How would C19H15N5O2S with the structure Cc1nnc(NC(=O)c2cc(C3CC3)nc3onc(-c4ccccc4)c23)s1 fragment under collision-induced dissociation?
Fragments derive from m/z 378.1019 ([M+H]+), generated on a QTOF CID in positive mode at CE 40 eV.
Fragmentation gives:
strong (>30%): 130.0294 235.0869 263.0819
medium (5-30%): 140.0502 147.0561 165.0704 168.0452 180.0814 190.0659 192.0762 196.0395 202.0637 206.0841 207.0920 208.0760 217.0766 220.0759 221.0812 234.0793 262.0744
Ion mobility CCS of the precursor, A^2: 186.5
